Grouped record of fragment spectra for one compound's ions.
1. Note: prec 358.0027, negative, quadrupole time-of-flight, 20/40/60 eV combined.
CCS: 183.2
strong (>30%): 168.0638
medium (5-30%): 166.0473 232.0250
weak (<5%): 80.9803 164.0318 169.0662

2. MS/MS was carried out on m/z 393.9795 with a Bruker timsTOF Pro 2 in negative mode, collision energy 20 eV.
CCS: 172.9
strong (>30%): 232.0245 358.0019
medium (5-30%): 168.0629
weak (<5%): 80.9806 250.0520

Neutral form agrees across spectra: 359.0100 from 358.0027 as [M-H]-; 359.0101 from 393.9795 as [M+Cl]-.
1. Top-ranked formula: C14H11F2NO4S2
2. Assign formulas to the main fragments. from the [M+Cl]- precursor, 358.0019 C14H10F2NO4S2-; 232.0245 C9H8F2NO2S-; 168.0629 C9H8F2N-; 80.9806 C4HS-
3. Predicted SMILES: O=C(O)c1csc(S(=O)(=O)N2CCCc3c(F)cc(F)cc32)c1
